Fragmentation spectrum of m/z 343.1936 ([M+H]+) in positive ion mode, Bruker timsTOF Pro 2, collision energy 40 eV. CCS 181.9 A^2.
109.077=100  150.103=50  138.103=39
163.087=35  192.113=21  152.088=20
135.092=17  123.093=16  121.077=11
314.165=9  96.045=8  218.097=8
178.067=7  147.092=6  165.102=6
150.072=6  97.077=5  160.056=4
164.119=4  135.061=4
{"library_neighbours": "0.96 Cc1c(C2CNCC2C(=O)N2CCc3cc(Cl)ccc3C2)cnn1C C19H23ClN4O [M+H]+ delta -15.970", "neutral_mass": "342.1856", "formula": "C19H23FN4O", "precursor_ion": "C19H24FN4O+", "smiles": "Cc1c(C2CNCC2C(=O)N2CCc3ccc(F)cc3C2)cnn1C"}
